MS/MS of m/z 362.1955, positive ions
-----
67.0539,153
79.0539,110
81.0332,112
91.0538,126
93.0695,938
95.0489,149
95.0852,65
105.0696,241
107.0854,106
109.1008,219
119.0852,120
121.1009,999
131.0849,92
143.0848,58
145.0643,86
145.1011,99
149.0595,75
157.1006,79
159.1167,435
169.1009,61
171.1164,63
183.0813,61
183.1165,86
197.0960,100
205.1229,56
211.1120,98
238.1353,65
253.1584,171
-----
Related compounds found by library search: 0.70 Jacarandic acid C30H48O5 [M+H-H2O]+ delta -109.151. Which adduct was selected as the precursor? [M+NH4]+. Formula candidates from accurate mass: C18H26F2O2S (-1.4 ppm), C20H24O5 (-2.0 ppm), C16H20F4N4 (-2.1 ppm), C11H26F2N6S2 (-3.4 ppm); 27 CHNOPSFCl formulas within 5 ppm. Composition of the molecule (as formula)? C20H24O5. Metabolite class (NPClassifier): Terpenoids; Diterpenoids. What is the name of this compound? Isochiliolide lactone. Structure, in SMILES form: C12(C)CCC3(OC1=O)C1(CC(c4ccoc4)OC1=O)C(C)CCC23C. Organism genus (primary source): Conyza. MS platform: Orbitrap ID-X. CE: 60% (normalized).
